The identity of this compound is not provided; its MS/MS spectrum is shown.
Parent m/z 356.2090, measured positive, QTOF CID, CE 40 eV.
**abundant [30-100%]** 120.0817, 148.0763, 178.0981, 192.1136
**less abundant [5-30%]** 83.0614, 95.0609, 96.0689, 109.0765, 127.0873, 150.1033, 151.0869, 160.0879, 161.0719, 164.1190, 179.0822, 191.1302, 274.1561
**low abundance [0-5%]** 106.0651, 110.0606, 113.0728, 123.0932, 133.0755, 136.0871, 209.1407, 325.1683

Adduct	[M+H]+
Precursor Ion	C19H26N5O2+
Fragments	192.1136 C10H14N3O+; 178.0981 C9H12N3O+; 150.1033 C8H12N3+; 148.0763 C9H10NO+; 120.0817 C8H10N+
Formula	C19H25N5O2
Rdbe	10
Groups	amide, lactam, pyridine, imidazole
Smiles	Cc1cncc(CCC(=O)NC2CCC(=O)N(C)C2c2nccn2C)c1
Name	N-[(2R,3R)-1-methyl-2-(1-methyl-1H-imidazol-2-yl)-6-oxopiperidin-3-yl]-3-(5-methylpyridin-3-yl)propanamide
